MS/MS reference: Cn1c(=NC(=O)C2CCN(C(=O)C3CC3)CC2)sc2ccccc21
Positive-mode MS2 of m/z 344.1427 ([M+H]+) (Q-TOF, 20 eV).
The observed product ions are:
strong (>30%): 165.049 344.143
medium (5-30%): 112.076 152.108 180.103
weak (<5%): 276.117
CCS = 170.8
